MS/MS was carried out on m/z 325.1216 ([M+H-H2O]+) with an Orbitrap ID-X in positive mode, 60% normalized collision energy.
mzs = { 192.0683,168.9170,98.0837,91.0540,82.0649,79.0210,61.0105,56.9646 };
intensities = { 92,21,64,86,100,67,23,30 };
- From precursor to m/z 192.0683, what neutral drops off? C5H10ClN2
- State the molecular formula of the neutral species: C18H19ClN4O
- Compute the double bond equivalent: 11
- Which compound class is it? Dibenzodiazepines
- Candidate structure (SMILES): C[N+]1([O-])CCN(C2=Nc3cc(Cl)ccc3Nc3ccccc32)CC1
- Assigned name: Clozapine N-oxide
